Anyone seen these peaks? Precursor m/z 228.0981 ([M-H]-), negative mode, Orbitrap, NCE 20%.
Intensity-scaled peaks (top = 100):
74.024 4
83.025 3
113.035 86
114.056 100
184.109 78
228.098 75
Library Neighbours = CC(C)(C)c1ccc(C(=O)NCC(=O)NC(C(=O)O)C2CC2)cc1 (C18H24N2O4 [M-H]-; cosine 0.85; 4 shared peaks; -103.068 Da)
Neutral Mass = 229.1063
Candidate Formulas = C10H16FN3S (+2.1 ppm), C7H17F2N3OS (-2.9 ppm), C9H18ClF2NO (+3.8 ppm), C9H15N3O4 (-3.8 ppm), C8H18F2NO2P (+4.6 ppm)
Formula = C9H15N3O4
Class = Carboxylic acids and derivatives / Amino acids, peptides, and analogues
Name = H-Gly-Gly-Pro-OH
Smiles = NCC(=O)NCC(=O)N1CCCC1C(=O)O
